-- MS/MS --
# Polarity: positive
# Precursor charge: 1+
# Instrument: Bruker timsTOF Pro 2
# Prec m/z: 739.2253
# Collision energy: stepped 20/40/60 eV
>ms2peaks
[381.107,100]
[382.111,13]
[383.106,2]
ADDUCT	[2M+Na]+
FORMULA	C13H21F3N2O4S
